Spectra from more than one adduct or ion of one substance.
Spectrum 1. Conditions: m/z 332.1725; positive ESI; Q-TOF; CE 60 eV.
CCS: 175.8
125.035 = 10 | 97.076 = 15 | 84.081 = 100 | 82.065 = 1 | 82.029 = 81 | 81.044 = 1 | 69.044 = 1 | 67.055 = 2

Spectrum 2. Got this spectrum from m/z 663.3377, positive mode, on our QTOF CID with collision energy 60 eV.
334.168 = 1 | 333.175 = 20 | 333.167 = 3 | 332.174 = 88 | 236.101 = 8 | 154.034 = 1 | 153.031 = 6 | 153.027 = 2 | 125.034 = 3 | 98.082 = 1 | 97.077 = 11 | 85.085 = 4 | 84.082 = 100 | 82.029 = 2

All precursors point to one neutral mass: 331.1652 from 332.1725 as [M+H]+, 331.1652 from 663.3377 as [2M+H]+.
- Which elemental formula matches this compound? C16H21N5O3
- Exercise: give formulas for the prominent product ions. from the [M+H]+ precursor, 125.035 C5H5N2O2+, 97.076 C5H9N2+, 84.081 C5H10N+, 82.029 C4H4NO+
- Proposed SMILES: CCc1nccn1C1CCCN(C(=O)Cn2ccc(=O)[nH]c2=O)C1
